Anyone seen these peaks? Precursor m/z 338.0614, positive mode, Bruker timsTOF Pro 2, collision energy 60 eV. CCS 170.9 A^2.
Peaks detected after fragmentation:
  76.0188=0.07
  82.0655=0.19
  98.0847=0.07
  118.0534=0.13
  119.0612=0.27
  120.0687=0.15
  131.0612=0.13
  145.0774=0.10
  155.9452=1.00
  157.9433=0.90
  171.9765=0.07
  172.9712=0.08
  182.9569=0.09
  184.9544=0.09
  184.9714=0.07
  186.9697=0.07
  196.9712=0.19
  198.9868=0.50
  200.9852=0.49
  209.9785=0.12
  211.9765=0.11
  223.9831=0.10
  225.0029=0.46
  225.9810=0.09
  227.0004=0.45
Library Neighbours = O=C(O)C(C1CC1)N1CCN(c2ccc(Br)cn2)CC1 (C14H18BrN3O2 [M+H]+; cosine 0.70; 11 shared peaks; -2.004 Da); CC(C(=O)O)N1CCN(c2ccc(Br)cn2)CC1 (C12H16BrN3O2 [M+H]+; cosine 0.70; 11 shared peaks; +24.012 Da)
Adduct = [M+H]+
Formula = C13H16BrN5O
Rdbe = 8
Smiles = Cc1noc(CN2CCN(c3ccc(Br)cn3)CC2)n1
